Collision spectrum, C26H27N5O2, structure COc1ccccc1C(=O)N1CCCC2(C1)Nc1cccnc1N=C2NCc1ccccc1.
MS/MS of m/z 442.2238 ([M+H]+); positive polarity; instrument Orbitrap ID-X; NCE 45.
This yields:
91.0538:10[C7H7+] 135.0436:100[C8H7O2+] 174.1023:8[C10H12N3+] 186.0900:2[C10H10N4+] 307.1556:7[C18H19N4O+] 325.1659:6[C18H21N4O2+] 335.1504:3[C19H19N4O2+] 442.2238:11[C26H28N5O2+]
